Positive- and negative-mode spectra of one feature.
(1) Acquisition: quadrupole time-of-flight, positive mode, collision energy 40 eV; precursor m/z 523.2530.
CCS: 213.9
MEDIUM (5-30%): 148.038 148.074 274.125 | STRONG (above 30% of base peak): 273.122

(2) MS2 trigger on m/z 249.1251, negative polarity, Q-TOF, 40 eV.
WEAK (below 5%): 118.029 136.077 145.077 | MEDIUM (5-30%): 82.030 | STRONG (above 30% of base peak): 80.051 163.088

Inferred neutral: 250.1319 from 523.2530 as [2M+Na]+, 250.1324 from 249.1251 as [M-H]-
What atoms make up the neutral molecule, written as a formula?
C13H18N2O3
Fragmentation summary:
from the [2M+Na]+ precursor, 273.122 C13H18N2NaO3+; 148.074 C7H11NNaO+
Elucidated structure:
CC(CN(C(=O)c1cccn1C)C1CC1)C(=O)O
